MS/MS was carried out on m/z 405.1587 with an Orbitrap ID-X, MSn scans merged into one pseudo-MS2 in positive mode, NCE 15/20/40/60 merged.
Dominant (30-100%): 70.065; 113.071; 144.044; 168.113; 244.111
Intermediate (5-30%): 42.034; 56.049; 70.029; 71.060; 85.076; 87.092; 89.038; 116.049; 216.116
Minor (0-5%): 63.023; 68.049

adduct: [M+H]+
neutral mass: 404.1518
formula: C19H24N4O4S
smiles: CSCCC(NC(=O)N1CCN(C(=O)c2c[nH]c3ccccc23)CC1)C(=O)O
